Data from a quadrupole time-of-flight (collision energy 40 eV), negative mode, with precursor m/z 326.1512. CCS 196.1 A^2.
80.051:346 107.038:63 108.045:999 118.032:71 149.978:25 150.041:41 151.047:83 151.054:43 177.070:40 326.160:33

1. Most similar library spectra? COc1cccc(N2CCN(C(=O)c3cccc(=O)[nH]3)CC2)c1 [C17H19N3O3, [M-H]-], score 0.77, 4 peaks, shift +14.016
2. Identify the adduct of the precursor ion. [M-H]-
3. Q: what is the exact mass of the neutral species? 327.1583
4. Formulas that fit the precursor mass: C18H21N3O3 (+0.6 ppm), C11H21N9OS (-1.5 ppm), C16H26NO4P (-4.5 ppm), C11H26N3O6P (+7.8 ppm); 37 CHNOPSFCl formulas within 10 ppm
5. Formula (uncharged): C18H21N3O3
6. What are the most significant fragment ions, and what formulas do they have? 108.045 C6H6NO-; 107.038 C6H5NO-; 80.051 C5H6N-
7. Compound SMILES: c1c(C(=O)NC2CCN(c3ccccc3OC)C2)ccn(C)c1=O
